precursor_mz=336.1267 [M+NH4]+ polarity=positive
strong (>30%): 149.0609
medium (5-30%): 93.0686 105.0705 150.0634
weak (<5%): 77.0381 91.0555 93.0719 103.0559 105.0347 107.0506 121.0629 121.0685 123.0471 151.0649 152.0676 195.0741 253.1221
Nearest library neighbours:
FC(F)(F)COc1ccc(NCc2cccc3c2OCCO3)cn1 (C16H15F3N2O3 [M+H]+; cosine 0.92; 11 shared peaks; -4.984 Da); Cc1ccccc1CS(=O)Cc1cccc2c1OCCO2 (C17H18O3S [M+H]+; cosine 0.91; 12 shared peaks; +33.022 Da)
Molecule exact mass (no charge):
318.0926
Formulas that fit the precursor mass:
C7H14ClF3N8O (-0.8 ppm), C17H18O4S (+0.9 ppm), C13H20ClN2O3P (+9.0 ppm); 69 CHNOPSFCl formulas within 10 ppm
What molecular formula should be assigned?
C17H18O4S
Identify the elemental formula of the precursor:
C17H22NO4S+
Which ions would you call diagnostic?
91.0555 = benzyl/tropylium, 77.0381 = phenyl
Deduced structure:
Cc1ccccc1CS(=O)(=O)Cc1cccc2c1OCCO2
Proper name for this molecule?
5-{[(2-methylphenyl)methanesulfonyl]methyl}-2,3-dihydro-1,4-benzodioxine
Which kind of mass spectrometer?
Bruker timsTOF Pro 2
CE:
40 eV
Collision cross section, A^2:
177.5
